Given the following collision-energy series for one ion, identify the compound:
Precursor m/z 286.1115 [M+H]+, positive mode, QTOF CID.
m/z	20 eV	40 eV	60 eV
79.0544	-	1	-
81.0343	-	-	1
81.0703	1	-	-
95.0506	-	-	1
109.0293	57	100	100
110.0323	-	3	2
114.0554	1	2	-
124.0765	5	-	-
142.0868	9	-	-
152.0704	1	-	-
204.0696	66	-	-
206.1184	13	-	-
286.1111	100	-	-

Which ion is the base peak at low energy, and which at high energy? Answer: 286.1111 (C13H20NO4S+) and 109.0293 (C6H5O2+), respectively.
Composition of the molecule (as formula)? C13H19NO4S. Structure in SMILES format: Cc1ccc(C(=O)N2CCCC(S(C)(=O)=O)CC2)o1.
